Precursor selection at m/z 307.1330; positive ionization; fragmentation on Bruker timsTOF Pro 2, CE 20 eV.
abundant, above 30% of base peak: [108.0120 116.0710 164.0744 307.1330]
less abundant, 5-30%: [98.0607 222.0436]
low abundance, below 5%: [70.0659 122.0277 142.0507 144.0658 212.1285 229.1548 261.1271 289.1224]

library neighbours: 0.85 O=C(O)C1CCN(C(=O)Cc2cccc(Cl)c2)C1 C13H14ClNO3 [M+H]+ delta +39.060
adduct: [M+H]+
candidate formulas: C12H22N2O5S (+2.6 ppm), C14H19N4O2P (+3.8 ppm), C14H20F2O5 (-7.0 ppm); 43 CHNOPSFCl formulas within 10 ppm
formula: C12H22N2O5S
precursor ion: C12H23N2O5S+
rdbe: 3
smiles: O=C(O)C1CCN(C(=O)C(NS(C)(=O)=O)C(C)CC)C1
name: 1-(2-methanesulfonamido-3-methylpentanoyl)pyrrolidine-3-carboxylic acid
